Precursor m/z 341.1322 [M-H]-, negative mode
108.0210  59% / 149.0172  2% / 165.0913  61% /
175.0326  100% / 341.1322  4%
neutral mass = 342.1402
candidate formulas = C16H20F2N2O4 (+1.1 ppm), C19H22N2O2S (-2.1 ppm), C14H25F2O5P (-3.8 ppm); 34 CHNOPSFCl formulas within 5 ppm
formula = C19H22N2O2S
smiles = CCC(C)Oc1ccc(OCCSc2nc3ccccc3[nH]2)cc1
instrument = Orbitrap ID-X
collision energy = NCE 20%
